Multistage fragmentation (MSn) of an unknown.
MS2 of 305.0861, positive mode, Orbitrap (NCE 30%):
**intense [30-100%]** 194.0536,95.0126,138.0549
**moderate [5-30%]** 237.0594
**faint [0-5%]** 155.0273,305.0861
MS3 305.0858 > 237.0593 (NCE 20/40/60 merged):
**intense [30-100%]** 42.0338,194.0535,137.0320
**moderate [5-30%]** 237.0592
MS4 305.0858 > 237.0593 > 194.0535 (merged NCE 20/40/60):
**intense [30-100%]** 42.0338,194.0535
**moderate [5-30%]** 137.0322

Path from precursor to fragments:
C11H12F3N4O3+ -(C4H4O)-> C7H8F3N4O2+ -(CHNO)-> C6H7F3N3O+
Adduct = [M+H]+
Formula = C11H11F3N4O3
Smiles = n1(C)c(C(F)(F)F)nn(CCNC(=O)c2ccco2)c1=O
